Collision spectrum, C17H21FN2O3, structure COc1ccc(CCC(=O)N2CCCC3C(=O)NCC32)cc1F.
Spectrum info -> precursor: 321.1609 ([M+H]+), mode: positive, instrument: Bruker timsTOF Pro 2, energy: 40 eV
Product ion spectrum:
strong (>30%): 139.056 141.103
medium (5-30%): 96.081 124.076
weak (<5%): 105.034 123.092 153.071
CCS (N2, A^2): 162.0
